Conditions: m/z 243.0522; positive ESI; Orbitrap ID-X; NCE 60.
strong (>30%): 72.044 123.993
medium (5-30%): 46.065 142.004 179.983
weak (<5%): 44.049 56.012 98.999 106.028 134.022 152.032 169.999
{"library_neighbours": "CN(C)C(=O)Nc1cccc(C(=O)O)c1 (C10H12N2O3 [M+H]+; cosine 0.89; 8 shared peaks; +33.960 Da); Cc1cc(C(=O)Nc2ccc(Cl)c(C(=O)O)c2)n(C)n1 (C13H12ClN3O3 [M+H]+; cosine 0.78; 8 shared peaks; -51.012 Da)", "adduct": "[M+H]+", "candidate_formulas": "C6H9F3N4OS (0.0 ppm), C5H12Cl2N6O (-0.2 ppm), C10H11ClN2O3 (-3.7 ppm), C7H14O7S (-4.5 ppm), C9H8F2N4S (+4.8 ppm); 12 CHNOPSFCl formulas within 5 ppm", "formula": "C10H11ClN2O3", "fragments": "123.993 C6H3ClN+, 72.044 C3H6NO+, 46.065 C2H8N+", "smiles": "CN(C)C(=O)Nc1ccc(Cl)c(C(=O)O)c1"}
